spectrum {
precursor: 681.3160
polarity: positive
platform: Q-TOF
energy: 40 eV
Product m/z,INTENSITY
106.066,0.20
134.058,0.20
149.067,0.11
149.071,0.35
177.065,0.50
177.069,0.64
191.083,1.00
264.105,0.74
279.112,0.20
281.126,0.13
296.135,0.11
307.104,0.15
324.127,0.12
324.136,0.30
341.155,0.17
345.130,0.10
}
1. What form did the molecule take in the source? [2M+H]+
2. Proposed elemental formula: C18H20N4O3
3. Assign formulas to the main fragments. 191.083 C10H11N2O2+; 177.065 C9H9N2O2+; 149.071 C8H9N2O+
4. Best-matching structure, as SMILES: NC(=O)NC(CC(=O)NC(C(N)=O)c1ccccc1)c1ccccc1
